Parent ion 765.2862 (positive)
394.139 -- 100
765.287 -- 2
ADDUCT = [2M+Na]+
FORMULA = C19H21N3O5
PRECURSOR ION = C38H42N6NaO10+
INSTRUMENT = Bruker timsTOF Pro 2
COLLISION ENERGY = stepped 20/40/60 eV
CCS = 269.1
